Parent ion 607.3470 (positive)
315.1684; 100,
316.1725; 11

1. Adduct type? [2M+Na]+
2. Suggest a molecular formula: C16H24N2O3
3. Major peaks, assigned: 315.1684 C16H24N2NaO3+
4. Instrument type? Bruker timsTOF Pro 2
5. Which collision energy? 60 eV
6. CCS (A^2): 257.5
